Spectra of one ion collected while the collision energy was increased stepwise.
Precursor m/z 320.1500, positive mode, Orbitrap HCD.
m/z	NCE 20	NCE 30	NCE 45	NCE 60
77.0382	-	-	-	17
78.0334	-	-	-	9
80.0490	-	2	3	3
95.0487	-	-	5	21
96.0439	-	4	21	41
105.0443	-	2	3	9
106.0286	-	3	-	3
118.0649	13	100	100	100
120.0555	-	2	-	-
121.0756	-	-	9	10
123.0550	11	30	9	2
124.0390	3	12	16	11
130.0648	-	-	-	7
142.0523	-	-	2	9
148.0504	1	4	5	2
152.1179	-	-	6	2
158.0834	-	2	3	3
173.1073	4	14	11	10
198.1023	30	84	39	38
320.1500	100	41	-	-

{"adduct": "[M+H]+", "formula": "C18H17N5O", "name": "N'-[(E)-(3,5-dimethyl-1-phenyl-1H-pyrazol-4-yl)methylidene]pyridine-2-carbohydrazide", "smiles": "Cc1nn(-c2ccccc2)c(C)c1C=NNC(=O)c1ccccn1"}
